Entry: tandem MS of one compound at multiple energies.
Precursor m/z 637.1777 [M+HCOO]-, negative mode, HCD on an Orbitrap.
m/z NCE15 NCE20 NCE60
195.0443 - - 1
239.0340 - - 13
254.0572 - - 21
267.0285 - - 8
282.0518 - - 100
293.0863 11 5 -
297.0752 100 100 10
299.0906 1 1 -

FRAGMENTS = 282.0518 C16H10O5-, 254.0572 C15H10O4-
FORMULA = C28H32O14
NP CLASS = Shikimates and Phenylpropanoids; Isoflavonoids; Isoflavones
SMILES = COc1ccc(-c2coc3cc(OC4OC(COC5OCC(O)(CO)C5O)C(O)C(O)C4O)c(OC)cc3c2=O)cc1
